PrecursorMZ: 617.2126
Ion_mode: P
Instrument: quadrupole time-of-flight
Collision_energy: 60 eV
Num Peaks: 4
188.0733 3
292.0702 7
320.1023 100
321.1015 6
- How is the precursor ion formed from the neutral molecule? [2M+Na]+
- Chemical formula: C16H15N3O3
- Groups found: methoxy, benzene ring
- Deduced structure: COc1cccc(-c2noc(-c3coc(C4CCC4)n3)n2)c1
